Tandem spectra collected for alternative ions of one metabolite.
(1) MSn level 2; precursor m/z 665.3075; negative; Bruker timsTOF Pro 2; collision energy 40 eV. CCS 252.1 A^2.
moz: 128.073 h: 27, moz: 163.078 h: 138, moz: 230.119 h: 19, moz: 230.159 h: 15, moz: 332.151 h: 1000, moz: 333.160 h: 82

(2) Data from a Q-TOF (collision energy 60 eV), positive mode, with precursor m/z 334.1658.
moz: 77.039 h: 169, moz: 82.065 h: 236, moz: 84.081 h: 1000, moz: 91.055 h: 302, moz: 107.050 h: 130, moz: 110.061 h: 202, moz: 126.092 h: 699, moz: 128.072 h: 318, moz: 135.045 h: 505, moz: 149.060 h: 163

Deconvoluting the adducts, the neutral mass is 333.1574 from 665.3075 as [2M-H]-, 333.1585 from 334.1658 as [M+H]+.
Question: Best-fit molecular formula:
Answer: C18H23NO5
Question: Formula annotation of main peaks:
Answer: from the [M+H]+ precursor, 135.045 C8H7O2+; 128.072 C6H10NO2+; 126.092 C7H12NO+; 91.055 C7H7+; 84.081 C5H10N+
Question: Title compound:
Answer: 1-{2-[(2,2-dimethyl-2,3-dihydro-1-benzofuran-7-yl)oxy]acetyl}piperidine-3-carboxylic acid
Question: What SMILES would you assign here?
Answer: CC1(C)Cc2cccc(OCC(=O)N3CCCC(C(=O)O)C3)c2O1
